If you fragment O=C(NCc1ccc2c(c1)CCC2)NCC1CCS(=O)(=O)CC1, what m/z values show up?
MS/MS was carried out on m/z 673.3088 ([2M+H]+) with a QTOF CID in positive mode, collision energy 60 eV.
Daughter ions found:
strong (>30%): 131.086
medium (5-30%): 147.048 164.075
weak (<5%): 91.055
Ion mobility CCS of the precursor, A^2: 251.6
